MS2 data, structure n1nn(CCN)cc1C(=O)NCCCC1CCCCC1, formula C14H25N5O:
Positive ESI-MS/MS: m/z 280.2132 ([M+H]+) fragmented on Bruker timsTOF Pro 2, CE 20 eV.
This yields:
strong (>30%): 111.056 142.160 [C9H20N+]
medium (5-30%): 83.061 209.166 237.172 [C12H21N4O+] 280.214 [C14H26N5O+]
weak (<5%): 252.208
Collision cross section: 179.1
